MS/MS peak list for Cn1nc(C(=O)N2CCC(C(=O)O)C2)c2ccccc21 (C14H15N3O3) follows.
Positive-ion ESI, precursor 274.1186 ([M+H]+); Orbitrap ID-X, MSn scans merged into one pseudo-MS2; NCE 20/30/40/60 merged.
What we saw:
274.1188   10; 177.0659   11; 159.0551   100; 131.0603   3; 105.0447   4; 104.0494   21; 98.0599   2; 95.0491   24; 77.0385   11; 53.0386   2; 51.0229   6
